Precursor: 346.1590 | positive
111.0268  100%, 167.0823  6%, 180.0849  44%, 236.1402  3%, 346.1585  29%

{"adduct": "[M+H]+", "candidate_formulas": "C18H23N3O2S (+1.8 ppm), C11H26ClFN5O2P (+6.0 ppm), C11H28N3O5PS (+8.7 ppm); 57 CHNOPSFCl formulas within 10 ppm", "formula": "C18H23N3O2S", "precursor_ion": "C18H24N3O2S+", "smiles": "C(C)(=O)NCc1cc(OC2CCN(Cc3sccc3C)C2)ccn1", "instrument": "Bruker timsTOF Pro 2", "collision_energy": "20 eV", "ccs": "174.9"}
